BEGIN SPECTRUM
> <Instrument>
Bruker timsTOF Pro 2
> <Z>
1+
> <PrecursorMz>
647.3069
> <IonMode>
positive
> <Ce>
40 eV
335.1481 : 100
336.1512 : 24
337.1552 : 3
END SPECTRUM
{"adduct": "[2M+Na]+", "neutral_mass": "312.1586", "formula": "C17H20N4O2", "rdbe": "10"}
